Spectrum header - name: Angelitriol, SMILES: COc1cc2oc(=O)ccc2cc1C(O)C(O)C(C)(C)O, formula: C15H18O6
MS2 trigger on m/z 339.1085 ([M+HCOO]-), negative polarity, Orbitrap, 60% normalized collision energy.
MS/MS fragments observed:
>30%: 44.9978. 5-30%: 175.0396 [C10H7O3-]. <5%: 161.0241 [C9H5O3-].
